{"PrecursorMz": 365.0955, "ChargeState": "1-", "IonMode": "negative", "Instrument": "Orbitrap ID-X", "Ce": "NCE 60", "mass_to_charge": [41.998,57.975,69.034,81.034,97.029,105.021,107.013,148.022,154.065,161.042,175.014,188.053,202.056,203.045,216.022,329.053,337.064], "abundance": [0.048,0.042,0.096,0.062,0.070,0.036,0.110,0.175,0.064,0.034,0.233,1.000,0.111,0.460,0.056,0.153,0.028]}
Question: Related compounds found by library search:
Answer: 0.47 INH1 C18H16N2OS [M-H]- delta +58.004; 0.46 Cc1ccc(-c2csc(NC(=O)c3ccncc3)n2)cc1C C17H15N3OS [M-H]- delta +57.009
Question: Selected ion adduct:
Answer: [M-H]-
Question: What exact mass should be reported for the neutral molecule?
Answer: 366.1038
Question: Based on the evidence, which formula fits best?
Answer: C20H18N2O3S
Question: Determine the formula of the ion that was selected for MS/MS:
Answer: C20H17N2O3S-
Question: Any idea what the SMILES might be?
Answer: Cc1ccc(-c2csc(NC(=O)c3ccc4c(c3)OCCO4)n2)c(C)c1
